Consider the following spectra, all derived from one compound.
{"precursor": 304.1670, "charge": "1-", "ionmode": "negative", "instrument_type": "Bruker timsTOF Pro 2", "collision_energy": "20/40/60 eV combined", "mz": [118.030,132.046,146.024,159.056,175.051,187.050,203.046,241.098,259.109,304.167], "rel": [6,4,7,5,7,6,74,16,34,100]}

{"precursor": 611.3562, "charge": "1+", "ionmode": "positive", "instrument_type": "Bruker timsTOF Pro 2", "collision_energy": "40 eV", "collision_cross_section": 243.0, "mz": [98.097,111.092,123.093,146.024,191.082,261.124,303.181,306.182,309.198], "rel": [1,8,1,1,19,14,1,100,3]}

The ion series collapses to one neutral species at 305.1743 from 304.1670 as [M-H]-, 305.1745 from 611.3562 as [2M+H]+.
Q: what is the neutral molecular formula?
C16H23N3O3
Key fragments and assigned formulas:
from the [M-H]- precursor, 259.109 C14H15N2O3-, 241.098 C14H13N2O2-, 203.046 C10H7N2O3-, 175.051 C9H7N2O2-, 146.024 C8H4NO2-
Resolved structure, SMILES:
CN(C)C(=O)Nc1cccc(C(=O)N2CC(O)C(C)(C)C2)c1
